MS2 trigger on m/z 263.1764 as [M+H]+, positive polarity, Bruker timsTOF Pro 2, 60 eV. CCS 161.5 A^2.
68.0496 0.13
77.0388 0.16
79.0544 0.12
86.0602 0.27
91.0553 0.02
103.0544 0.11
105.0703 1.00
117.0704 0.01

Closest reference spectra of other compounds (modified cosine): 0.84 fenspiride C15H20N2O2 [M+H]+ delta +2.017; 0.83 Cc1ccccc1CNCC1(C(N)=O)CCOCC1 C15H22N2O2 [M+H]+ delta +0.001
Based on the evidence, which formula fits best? C15H22N2O2
Which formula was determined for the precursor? C15H23N2O2+
Major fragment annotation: 105.0703 C8H9+, 103.0544 C8H7+, 86.0602 C4H8NO+, 79.0544 C6H7+, 77.0388 C6H5+, 68.0496 C4H6N+
Neutral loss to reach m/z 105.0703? C7H14N2O2
Key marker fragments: 77.0388 = phenyl
What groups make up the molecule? amide, alcohol, secondary amine, benzene ring, pyrrolidine
Give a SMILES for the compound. Cc1ccccc1CC(C)NC(=O)C1CC(O)CN1
Compound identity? 4-hydroxy-N-[1-(2-methylphenyl)propan-2-yl]pyrrolidine-2-carboxamide
